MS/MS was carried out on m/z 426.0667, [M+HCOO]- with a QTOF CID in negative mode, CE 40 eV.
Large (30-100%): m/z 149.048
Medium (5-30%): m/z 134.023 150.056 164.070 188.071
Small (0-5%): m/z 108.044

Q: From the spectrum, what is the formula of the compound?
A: C16H20BrN3O3
Q: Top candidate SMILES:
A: c1cc(NC(C)=O)ccc1OCC(O)Cn1nc(C)c(Br)c1C
